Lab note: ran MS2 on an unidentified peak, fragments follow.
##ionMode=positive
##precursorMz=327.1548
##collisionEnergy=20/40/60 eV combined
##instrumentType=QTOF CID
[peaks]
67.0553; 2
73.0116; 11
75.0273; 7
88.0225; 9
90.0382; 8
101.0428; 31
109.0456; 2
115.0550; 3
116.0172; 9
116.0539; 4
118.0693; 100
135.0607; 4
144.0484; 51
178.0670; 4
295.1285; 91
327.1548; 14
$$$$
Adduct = [M+H]+
Formula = C16H23FN2O2S
Smiles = COC(c1ccccc1F)C(C)NC(=O)N1CCCSCC1
